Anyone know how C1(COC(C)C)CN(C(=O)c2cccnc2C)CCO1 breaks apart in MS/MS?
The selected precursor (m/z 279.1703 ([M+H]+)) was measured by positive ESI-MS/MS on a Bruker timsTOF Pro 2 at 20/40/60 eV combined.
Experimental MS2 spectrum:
279.171[100.0] = C15H23N2O3+
120.045[98.4] = C7H6NO+
92.050[77.9] = C6H6N+
237.124[27.6] = C12H17N2O3+
122.060[19.2] = C7H8NO+
94.065[4.4] = C6H8N+
118.087[3.8] = C5H12NO2+
65.039[3.3] = C5H5+
160.134[2.9] = C8H18NO2+
100.076[2.9] = C5H10NO+
219.113[2.8] = C12H15N2O2+
